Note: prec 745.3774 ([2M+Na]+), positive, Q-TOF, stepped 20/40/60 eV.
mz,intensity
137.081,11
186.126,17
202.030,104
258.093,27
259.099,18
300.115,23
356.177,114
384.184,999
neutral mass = 361.1936
formula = C18H27N5OS
groups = amide, thioether, benzene ring
smiles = CC(C)Cn1nnnc1SCC(=O)N(Cc1ccccc1)C(C)(C)C
